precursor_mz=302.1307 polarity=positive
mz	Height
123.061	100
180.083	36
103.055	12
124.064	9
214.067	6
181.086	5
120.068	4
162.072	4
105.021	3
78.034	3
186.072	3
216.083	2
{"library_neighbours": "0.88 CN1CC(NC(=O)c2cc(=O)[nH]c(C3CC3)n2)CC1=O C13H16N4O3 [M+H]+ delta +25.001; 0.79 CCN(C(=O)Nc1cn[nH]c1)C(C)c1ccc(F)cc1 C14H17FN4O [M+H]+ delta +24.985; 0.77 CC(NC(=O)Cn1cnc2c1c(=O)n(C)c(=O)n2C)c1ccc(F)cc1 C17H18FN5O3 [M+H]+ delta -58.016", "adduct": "[M+H]+", "neutral_mass": "301.1227", "candidate_formulas": "C9H16FN9S (+0.3 ppm), C7H18F2N7O2P (+2.2 ppm), C16H16FN3O2 (+2.6 ppm), C11H17ClFN7 (+5.4 ppm), C11H14F3N7 (-9.5 ppm); 32 CHNOPSFCl formulas within 10 ppm", "formula": "C16H16FN3O2", "groups": "amide, benzene ring, pyridine, aryl fluoride", "smiles": "O=C(N)c1ccc(C(=O)N(C)CCc2ccc(F)cc2)cn1", "instrument": "Bruker timsTOF Pro 2", "collision_energy": "40 eV", "ccs": "166.5"}
